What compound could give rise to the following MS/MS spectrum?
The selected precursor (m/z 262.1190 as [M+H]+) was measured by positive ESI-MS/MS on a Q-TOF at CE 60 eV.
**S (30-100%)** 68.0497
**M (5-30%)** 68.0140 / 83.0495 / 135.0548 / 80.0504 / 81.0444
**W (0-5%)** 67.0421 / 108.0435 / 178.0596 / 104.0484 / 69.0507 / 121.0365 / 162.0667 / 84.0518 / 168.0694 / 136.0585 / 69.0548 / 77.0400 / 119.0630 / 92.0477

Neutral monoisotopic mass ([M+H]+): 262.1190 - 1.0073 = 261.1117 Da
There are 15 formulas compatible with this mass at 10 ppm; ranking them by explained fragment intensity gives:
C7H16N7O2P +5.4 ppm, 97%
C13H15N3O3 +1.5 ppm, 94%
C11H20NO4P -4.9 ppm, 94%
Tied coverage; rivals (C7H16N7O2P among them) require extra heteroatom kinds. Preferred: C13H15N3O3, +1.5 ppm, RDBE 8.
Assigned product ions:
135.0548 C7H7N2O+, loss of C6H9NO2
83.0495 C5H7O+, loss of C8H9N3O2
81.0444 C4H5N2+, loss of C9H11NO3
80.0504 C5H6N+, loss of C8H10N2O3
68.0497 C4H6N+, loss of C9H10N2O3
68.0140 C3H2NO+, loss of C10H14N2O2
67.0421 C4H5N+, loss of C9H11N2O3
Fragmentation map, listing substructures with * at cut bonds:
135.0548 *c1cc(=O)[nH]c(C2CC2)n1
83.0495 *C1COCC1=C
It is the C13H15N3O3 compound drawn as c1(C(=O)NC2COCC2=C)cc(=O)[nH]c(C2CC2)n1.
